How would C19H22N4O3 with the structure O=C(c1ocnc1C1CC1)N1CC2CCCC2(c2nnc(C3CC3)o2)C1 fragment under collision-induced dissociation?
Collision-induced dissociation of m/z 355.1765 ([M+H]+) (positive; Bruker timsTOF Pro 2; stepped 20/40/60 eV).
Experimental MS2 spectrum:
77.039[3]
80.050[9] = C5H6N+
81.034[3]
91.055[3] = C7H7+
93.070[6] = C7H9+
108.045[12] = C6H6NO+
109.041[6] = C5H5N2O+
111.056[4] = C5H7N2O+
126.066[3]
136.040[10] = C7H6NO2+
175.087[3] = C10H11N2O+
178.098[2] = C9H12N3O+
189.101[5]
190.111[4] = C11H14N2O+
203.119[9] = C12H15N2O+
217.099[3] = C12H13N2O2+
218.130[8] = C12H16N3O+
246.125[100] = C13H16N3O2+
355.177[62] = C19H23N4O3+
CCS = 258.1
